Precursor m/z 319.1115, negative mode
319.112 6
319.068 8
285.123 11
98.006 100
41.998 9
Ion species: [M-H]-. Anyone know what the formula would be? C16H20N2O3S. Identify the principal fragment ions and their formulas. 98.006 C4H4NS-, 41.998 CNO-. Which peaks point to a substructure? 41.998 = cyanate. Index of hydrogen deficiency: 8. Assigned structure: Cc1ccc(C(CNC(=O)Nc2cccs2)OCCO)cc1. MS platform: Orbitrap ID-X. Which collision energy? NCE 20.
